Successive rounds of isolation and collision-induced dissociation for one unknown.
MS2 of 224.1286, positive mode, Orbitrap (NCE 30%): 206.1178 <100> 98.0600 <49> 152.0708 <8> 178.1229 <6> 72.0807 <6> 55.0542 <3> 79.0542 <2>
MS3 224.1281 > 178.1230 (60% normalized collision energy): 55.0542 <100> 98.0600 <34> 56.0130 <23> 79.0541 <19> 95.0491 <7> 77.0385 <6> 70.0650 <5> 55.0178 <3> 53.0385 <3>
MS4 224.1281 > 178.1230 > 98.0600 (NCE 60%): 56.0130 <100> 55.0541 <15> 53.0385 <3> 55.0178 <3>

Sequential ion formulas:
C12H18NO3+ -(CH2O2)-> C11H16NO+ -(C6H8)-> C5H8NO+
- How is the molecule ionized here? [M+H]+
- Proposed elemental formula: C12H17NO3
- Which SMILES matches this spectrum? O=C(O)C1CC=CCC1C(=O)N1CCCC1
